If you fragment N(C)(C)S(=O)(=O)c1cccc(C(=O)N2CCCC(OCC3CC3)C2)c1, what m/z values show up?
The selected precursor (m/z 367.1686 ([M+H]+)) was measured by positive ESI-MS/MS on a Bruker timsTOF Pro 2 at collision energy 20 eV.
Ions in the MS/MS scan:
S [>30%]: [313.122 [C14H21N2O4S+], 212.038 [C9H10NO3S+]]
M [5-30%]: [367.170 [C18H27N2O4S+], 295.112 [C14H19N2O3S+]]
